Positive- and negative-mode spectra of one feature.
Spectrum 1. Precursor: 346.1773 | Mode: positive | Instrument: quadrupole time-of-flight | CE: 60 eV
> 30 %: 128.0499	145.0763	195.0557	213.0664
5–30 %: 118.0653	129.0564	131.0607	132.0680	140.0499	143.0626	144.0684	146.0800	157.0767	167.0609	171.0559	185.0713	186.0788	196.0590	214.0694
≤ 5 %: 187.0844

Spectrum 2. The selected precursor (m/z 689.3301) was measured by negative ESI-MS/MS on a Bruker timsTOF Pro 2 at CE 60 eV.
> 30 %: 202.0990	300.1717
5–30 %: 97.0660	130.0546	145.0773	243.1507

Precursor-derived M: 345.1700 from 346.1773 as [M+H]+; 345.1687 from 689.3301 as [2M-H]-.
{"formula": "C18H23N3O4", "fragments": "from the [2M-H]- precursor, 300.1717 C17H22N3O2-; 243.1507 C15H19N2O-; 202.0990 C11H12N3O-; 145.0773 C9H9N2-; 97.0660 C6H9O-", "smiles": "CNC(=O)Cn1ccc2ccc(NC(=O)C(C(=O)O)C(C)(C)C)cc21"}
